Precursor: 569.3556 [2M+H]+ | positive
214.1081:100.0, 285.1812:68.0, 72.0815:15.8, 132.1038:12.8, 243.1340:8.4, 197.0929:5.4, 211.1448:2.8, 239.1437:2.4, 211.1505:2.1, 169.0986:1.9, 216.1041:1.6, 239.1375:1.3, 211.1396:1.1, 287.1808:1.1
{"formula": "C14H24N2O4", "smiles": "CCOC(=O)CN(CC)C(=O)C1CC(=O)N(C(C)C)C1", "instrument": "Bruker timsTOF Pro 2", "collision_energy": "40 eV", "ccs": "240.2"}
